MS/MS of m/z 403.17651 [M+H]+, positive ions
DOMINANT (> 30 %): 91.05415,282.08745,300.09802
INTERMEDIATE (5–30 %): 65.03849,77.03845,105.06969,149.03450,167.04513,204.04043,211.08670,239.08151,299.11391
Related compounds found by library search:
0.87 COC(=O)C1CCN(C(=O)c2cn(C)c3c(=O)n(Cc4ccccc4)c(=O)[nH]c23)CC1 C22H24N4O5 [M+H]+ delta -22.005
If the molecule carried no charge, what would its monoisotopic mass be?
402.1692
Possible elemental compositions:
C23H22N4O3 (+0.1 ppm), C15H23F5N4O3 (+0.5 ppm), C14H32FN4O2PS2 (+1.0 ppm), C13H28F2N6O2S2 (+2.3 ppm); 62 CHNOPSFCl formulas within 5 ppm
MolecularFormula:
C23H22N4O3
Proposed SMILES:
CC(NC(=O)c1cn(C)c2c(=O)n(Cc3ccccc3)c(=O)[nH]c12)c1ccccc1
MS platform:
Orbitrap ID-X, MSn scans merged into one pseudo-MS2
CE:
merged NCE 20/30/40/60
